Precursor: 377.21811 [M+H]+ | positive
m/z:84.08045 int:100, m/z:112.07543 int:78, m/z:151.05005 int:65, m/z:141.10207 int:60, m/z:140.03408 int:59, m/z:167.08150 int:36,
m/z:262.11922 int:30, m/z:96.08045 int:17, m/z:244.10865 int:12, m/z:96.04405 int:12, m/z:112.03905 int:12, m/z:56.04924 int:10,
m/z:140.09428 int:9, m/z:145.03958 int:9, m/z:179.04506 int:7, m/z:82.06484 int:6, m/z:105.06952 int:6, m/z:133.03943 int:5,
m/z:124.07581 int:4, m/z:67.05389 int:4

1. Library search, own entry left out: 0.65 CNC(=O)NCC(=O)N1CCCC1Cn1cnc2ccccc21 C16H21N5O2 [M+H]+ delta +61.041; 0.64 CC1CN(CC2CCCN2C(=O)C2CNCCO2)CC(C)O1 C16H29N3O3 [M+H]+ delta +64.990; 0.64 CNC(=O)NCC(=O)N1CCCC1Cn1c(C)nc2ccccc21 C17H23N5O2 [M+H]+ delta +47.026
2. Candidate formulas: C19H28N4O4 (-0.6 ppm), C12H28N10O2S (-2.4 ppm), C17H33N2O5P (-5.0 ppm); 25 CHNOPSFCl formulas within 5 ppm
3. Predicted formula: C19H28N4O4
4. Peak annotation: 151.05005 C7H7N2O2+; 112.07543 C6H10NO+; 84.08045 C5H10N+
5. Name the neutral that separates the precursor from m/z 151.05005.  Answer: C12H22N2O2
6. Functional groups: amide, tertiary amine, pyridine, morpholine, pyrrolidine
7. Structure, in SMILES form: CC1CN(CC2CCCN2C(=O)CNC(=O)c2ncccc2O)CC(C)O1
8. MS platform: Orbitrap ID-X
9. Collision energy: NCE 60%
